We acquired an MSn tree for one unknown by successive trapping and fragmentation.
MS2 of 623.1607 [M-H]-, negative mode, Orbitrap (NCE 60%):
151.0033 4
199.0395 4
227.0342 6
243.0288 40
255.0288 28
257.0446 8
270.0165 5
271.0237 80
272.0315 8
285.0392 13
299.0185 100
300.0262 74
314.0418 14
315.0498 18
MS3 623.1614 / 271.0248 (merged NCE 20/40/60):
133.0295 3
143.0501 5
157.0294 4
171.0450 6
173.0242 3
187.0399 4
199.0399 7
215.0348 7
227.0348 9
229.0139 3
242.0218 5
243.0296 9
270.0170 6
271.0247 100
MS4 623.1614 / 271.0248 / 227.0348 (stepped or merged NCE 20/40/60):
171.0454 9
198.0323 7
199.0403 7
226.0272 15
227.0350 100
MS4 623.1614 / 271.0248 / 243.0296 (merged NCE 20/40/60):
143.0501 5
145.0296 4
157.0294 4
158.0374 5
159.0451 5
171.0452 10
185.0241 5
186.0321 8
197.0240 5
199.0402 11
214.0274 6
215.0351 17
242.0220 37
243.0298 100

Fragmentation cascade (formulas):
C28H31O16-, minus C14H24O10 gives C14H7O6-, minus CO2 gives C13H7O4-
C28H31O16-, minus C14H24O10 gives C14H7O6-, minus CO gives C13H7O5-
FORMULA: C28H32O16
CLASS: Phenylpropanoids and polyketides > Flavonoids > Flavonoid glycosides
NAME: Narcissoside
SMILES: COc1cc(-c2oc3cc(O)cc(O)c3c(=O)c2OC2OC(COC3OC(C)C(O)C(O)C3O)C(O)C(O)C2O)ccc1O
